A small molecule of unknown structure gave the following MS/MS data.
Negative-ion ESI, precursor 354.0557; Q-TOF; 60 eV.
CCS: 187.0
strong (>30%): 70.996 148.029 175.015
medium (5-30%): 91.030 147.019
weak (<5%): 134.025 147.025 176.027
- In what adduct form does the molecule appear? [M-H]-
- Monoisotopic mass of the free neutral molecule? 355.0627
- Precursor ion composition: C17H12N3O4S-
- Product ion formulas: 175.015 C8H3N2O3-, 148.029 C7H4N2O2-, 147.019 C7H3N2O2-
- Determine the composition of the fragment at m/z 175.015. C8H3N2O3-
- What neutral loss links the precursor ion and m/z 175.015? C9H9NOS
- Candidate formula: C17H13N3O4S
- Rings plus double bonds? 13
- Moieties: amide; benzene ring; furan; thiazole
- Top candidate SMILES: Cc1ccc(-c2nc(C)c(C(=O)Nc3ccc4oc(=O)[nH]c4c3)s2)o1
- Name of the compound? 4-methyl-2-(5-methylfuran-2-yl)-N-(2-oxo-2,3-dihydro-1,3-benzoxazol-5-yl)-1,3-thiazole-5-carboxamide
